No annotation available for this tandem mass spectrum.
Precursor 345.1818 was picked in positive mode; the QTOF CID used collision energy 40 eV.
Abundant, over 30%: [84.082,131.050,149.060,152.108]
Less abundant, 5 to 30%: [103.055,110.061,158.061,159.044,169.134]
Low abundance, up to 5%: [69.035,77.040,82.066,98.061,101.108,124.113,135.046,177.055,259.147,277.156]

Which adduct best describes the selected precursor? [M+H]+. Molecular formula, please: C19H24N2O4. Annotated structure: O=C(CCc1ccccc1C(=O)O)NC1CCN(C(=O)C2CC2)CC1. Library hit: 2-{2-[(1-cyclopropanecarbonylpiperidin-4-yl)carbamoyl]ethyl}benzoic acid.
